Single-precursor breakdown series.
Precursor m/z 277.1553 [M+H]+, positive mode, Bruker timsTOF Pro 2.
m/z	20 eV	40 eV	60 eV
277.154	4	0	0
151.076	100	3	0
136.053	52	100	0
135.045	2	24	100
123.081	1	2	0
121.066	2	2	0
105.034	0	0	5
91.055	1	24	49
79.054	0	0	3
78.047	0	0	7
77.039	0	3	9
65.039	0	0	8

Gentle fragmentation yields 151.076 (C9H11O2+) as the main ion, while stronger fragmentation makes 135.045 (C8H7O2+) the main ion.
fragments: 151.076 C9H11O2+; 136.053 C8H8O2+; 135.045 C8H7O2+; 91.055 C7H7+
formula: C15H20N2O3
smiles: COc1cccc(CNc2cc(C(C)C)on2)c1OC
